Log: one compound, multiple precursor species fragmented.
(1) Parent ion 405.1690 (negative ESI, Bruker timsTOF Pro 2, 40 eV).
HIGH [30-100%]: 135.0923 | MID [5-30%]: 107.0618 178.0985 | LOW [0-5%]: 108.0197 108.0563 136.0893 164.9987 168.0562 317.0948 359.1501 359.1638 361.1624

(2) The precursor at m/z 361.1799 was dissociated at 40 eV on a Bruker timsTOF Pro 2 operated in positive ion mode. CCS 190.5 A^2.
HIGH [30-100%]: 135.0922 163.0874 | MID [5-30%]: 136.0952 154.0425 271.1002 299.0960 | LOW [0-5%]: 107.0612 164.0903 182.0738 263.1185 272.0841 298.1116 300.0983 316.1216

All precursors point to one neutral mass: 360.1708 from 405.1690 as [M+HCOO]-; 360.1726 from 361.1799 as [M+H]+.
1. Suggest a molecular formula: C19H25ClN4O
2. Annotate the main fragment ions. from the [M+HCOO]- precursor, 359.1638 C19H24ClN4O-, 178.0985 C9H12N3O-, 135.0923 C8H11N2-, 107.0618 C6H7N2-
3. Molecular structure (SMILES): CN(C)C(CNC(=O)Cc1n[nH]c2c1CCCC2)c1ccccc1Cl
